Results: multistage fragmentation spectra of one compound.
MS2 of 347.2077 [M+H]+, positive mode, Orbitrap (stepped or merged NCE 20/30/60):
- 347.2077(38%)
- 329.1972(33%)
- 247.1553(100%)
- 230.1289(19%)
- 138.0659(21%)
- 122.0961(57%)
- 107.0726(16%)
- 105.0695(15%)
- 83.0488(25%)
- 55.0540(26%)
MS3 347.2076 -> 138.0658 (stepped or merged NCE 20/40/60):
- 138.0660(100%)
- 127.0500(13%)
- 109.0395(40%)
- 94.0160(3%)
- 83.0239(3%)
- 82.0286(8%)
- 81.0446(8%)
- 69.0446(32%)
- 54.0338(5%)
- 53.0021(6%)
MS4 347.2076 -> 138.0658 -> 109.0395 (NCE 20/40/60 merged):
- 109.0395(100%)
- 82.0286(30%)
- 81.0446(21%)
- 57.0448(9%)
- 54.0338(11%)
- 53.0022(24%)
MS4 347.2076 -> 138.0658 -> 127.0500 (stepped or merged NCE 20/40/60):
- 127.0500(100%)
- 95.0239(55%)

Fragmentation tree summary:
C18H27N4O3+ -(C12H19NO2)-> C6H8N3O+ -(CH3N)-> C5H5N2O+
formula: C18H26N4O3
smiles: COc1ccnc(NCC23CC(NC(=O)C4CC4C)(C2)C(C)(C)O3)n1
